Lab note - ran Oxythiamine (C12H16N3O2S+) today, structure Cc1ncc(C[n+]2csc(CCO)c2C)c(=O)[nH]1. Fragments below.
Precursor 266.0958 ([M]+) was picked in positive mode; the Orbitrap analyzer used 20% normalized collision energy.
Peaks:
100.039: 3
123.055: 65 C6H7N2O+
144.047: 100 C6H10NOS+
266.096: 7 C12H16N3O2S+
